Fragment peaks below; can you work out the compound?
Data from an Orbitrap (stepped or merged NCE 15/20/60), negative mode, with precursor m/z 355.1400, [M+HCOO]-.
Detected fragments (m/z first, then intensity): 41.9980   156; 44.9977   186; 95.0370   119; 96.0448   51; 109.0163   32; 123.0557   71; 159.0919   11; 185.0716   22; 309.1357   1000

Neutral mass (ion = [M+HCOO]-): 355.1400 - 44.9982 = 310.1418 Da.
Entry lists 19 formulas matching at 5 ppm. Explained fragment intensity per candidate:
C9H22N6O4S -1.7 ppm, 99%
C17H18N4O2 -3.8 ppm, 100%
C8H20FN8O2P -4.2 ppm, 100%
C9H20ClFN8O -4.7 ppm, 99%
Tie-break: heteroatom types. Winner C17H18N4O2 (-3.8 ppm, RDBE 11); runner-up C8H20FN8O2P needs more element kinds.
Fragment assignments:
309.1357 C17H17N4O2-, loss of formic acid from the adduct (CH2O2)
123.0557 C6H7N2O-, loss of C12H12N2O3
41.9980 CNO-, loss of C17H19N3O3; cyanate
Substructure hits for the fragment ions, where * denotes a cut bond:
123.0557 *Cn1nc(C)ccc1=O
Annotation: c1cc(=O)n(CC(=O)NCCc2c[nH]c3ccccc23)nc1C, C17H18N4O2
